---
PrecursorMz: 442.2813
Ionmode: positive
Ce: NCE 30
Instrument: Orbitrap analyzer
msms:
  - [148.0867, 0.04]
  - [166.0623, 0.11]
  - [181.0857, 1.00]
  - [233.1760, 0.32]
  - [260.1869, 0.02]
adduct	[M+H]+
formula	C24H35N5O3
smiles	c1nc(N2CCN(CCC)CC2)nc2c1CN(Cc1ccc(OC)c(OC)c1OC)CC2
name	1-PROPYL-4-{6-[(2,3,4-TRIMETHOXYPHENYL)METHYL]-5H,6H,7H,8H-PYRIDO[4,3-D]PYRIMIDIN-2-YL}PIPERAZINE
